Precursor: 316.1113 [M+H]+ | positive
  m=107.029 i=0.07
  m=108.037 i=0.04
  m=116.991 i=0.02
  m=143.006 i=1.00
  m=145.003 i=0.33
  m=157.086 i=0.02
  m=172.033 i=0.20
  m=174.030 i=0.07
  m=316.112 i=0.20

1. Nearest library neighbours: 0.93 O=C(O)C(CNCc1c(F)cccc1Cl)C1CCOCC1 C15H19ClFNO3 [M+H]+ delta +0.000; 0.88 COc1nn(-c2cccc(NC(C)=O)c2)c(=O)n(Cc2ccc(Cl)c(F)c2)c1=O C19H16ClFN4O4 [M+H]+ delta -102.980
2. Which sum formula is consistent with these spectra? C15H19ClFNO3
3. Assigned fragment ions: 172.033 C8H8ClFN+; 143.006 C7H5ClF+; 107.029 C7H4F+
4. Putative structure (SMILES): O=C(O)C(CNCc1ccc(Cl)cc1F)C1CCOCC1
5. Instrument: Bruker timsTOF Pro 2
6. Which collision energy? 20/40/60 eV combined
7. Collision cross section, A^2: 170.1
